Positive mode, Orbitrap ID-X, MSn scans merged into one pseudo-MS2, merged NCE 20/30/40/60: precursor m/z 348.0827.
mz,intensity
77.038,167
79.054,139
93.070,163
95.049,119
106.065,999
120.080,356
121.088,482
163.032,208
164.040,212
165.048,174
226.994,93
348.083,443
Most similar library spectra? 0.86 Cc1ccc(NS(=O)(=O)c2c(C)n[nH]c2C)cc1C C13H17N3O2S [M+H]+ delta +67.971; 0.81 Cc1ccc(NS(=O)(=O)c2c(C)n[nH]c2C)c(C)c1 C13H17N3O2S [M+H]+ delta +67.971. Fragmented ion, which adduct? [M+H]+. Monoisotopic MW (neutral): 347.0762. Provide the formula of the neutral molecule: C16H17N3O2S2. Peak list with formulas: 121.088 C8H11N+; 120.080 C8H10N+; 106.065 C7H8N+. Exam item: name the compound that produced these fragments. N-(4-ethylphenyl)-2-methyl-5-(1H-pyrazol-5-yl)thiophene-3-sulfonamide. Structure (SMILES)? CCc1ccc(NS(=O)(=O)c2cc(-c3ccn[nH]3)sc2C)cc1.
